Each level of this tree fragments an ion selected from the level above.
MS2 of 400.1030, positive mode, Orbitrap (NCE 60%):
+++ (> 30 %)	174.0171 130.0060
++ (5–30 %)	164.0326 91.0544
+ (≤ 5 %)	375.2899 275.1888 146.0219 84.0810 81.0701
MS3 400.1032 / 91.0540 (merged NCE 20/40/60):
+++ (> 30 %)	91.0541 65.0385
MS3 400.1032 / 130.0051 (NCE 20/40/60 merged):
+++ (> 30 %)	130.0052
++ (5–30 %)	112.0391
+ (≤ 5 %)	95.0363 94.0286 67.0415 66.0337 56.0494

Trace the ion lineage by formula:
C18H18ClF3N3O2+, minus C13H13F3N2O gives C5H5ClNO+
{"adduct": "[M+H]+", "formula": "C18H17ClF3N3O2", "smiles": "O=C(c1ccc(C(F)(F)F)nc1)N1CCC(COc2ccncc2Cl)CC1", "name": "5-(4-{[(3-chloropyridin-4-yl)oxy]methyl}piperidine-1-carbonyl)-2-(trifluoromethyl)pyridine"}
